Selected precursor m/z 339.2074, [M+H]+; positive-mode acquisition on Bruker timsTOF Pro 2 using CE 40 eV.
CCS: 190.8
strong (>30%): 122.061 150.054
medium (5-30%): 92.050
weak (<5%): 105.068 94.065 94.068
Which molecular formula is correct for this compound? C21H26N2O2. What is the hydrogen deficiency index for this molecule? 10. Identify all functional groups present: amide, benzene ring, pyridine. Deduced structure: Cc1cccc(C2(CNC(=O)Cn3cccc(C)c3=O)CCCC2)c1.
